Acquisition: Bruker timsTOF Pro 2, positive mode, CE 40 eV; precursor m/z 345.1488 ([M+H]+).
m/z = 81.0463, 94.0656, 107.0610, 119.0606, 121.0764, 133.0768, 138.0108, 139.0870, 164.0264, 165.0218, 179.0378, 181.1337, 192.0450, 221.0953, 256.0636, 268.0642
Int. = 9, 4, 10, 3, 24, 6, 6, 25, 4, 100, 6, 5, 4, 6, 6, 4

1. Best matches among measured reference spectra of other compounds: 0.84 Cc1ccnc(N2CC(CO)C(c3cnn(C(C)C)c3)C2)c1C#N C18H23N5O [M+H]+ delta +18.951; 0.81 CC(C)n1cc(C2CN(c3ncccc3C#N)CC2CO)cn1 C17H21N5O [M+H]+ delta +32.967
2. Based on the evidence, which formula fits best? C18H21ClN4O
3. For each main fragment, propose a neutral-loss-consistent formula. 165.0218 C8H6ClN2+, 139.0870 C7H11N2O+, 121.0764 C7H9N2+
4. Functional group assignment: alcohol, aniline nitrogen, nitrile, benzene ring, pyrrolidine, pyrazole, aryl chloride
5. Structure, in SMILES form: CC(C)n1cc(C2CN(c3c(Cl)cccc3C#N)CC2CO)cn1
